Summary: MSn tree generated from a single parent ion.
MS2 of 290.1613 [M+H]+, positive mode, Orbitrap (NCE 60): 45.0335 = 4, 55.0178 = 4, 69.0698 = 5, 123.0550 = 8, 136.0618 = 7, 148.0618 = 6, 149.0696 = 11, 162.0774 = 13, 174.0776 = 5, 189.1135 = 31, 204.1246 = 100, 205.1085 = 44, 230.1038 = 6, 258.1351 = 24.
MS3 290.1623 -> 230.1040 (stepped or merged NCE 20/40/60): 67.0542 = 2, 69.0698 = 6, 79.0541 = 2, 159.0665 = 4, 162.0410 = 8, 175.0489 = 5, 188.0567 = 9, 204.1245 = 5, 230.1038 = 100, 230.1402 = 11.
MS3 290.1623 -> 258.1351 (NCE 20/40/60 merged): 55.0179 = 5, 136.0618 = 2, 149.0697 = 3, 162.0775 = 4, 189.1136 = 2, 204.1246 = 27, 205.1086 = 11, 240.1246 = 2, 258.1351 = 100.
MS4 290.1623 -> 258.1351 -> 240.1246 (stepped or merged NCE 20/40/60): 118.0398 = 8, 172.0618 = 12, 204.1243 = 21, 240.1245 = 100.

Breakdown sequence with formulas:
C14H20N5O2+ -(C3H8O)-> C11H12N5O+
C14H20N5O2+ -(CH4O)-> C13H16N5O+ -(H2O)-> C13H14N5+
Which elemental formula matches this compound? C14H19N5O2
Identify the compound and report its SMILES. COCCc1nc(-c2cnc(C3CCCC3)nc2N)no1
